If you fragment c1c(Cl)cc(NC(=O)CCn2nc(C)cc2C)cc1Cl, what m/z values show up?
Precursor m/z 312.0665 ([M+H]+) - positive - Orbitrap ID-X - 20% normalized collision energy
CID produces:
97.0759/67 "C5H9N2+"
151.0865/100 "C8H11N2O+"
215.9980/38 "C9H8Cl2NO+"
312.0668/45 "C14H16Cl2N3O+"
